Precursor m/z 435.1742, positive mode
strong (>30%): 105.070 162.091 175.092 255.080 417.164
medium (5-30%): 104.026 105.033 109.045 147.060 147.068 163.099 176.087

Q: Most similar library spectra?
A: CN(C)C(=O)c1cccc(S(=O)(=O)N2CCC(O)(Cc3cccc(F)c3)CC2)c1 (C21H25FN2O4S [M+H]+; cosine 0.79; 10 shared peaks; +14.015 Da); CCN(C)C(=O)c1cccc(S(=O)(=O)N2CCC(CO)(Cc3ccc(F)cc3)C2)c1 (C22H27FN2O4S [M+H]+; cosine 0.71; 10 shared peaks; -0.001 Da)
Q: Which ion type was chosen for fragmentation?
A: [M+H]+
Q: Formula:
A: C22H27FN2O4S
Q: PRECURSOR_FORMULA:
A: C22H28FN2O4S+
Q: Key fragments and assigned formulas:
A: 417.164 C22H26FN2O3S+; 255.080 C11H15N2O3S+; 175.092 C12H12F+; 162.091 C10H12NO+; 105.070 C8H9+
Q: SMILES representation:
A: C1(O)(Cc2ccccc2F)CCN(S(=O)(=O)c2cccc(C(=O)N(C)CC)c2)CC1
Q: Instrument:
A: Orbitrap ID-X, MSn scans merged into one pseudo-MS2
Q: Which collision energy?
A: stepped or merged NCE 15/20/40/60
